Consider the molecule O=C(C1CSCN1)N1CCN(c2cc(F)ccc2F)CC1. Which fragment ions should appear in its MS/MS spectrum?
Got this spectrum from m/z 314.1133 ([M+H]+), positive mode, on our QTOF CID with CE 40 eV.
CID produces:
# >30%
88.0220 [C3H6NS+]
# 5-30%
90.0377 [C3H8NS+]; 156.0621 [C8H8F2N+]; 168.0622 [C9H8F2N+]; 195.0733 [C10H9F2N2+]; 196.0811; 197.0887 [C10H11F2N2+]; 199.1043 [C10H13F2N2+]; 211.1047 [C11H13F2N2+]
# <5%
140.0311 [C7H4F2N+]; 169.0596; 250.0916 [C13H12F2N2O+]
